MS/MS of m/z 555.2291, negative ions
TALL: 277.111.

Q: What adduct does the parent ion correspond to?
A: [2M-H]-
Q: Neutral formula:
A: C13H15FN4O2
Q: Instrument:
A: Bruker timsTOF Pro 2
Q: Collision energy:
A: 20 eV
Q: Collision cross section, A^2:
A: 218.6
